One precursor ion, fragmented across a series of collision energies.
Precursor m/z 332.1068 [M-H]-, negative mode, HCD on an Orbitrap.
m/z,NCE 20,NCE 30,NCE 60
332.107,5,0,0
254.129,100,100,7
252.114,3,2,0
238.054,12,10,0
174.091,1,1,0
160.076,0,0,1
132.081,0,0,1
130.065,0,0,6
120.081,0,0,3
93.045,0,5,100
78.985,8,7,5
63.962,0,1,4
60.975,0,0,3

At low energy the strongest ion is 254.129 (C15H16N3O-), but at high energy 93.045 (C5H5N2-) outgrows it.
{"fragments": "254.129 C15H16N3O-, 238.054 C11H12NO3S-, 93.045 C5H5N2-", "formula": "C16H19N3O3S", "smiles": "O=S(C)(=O)N(CC(=O)Nc1cccnc1)c1cc(C)ccc1C", "name": "2-[2,5-dimethyl(methylsulfonyl)anilino]-N-(3-pyridinyl)acetamide"}
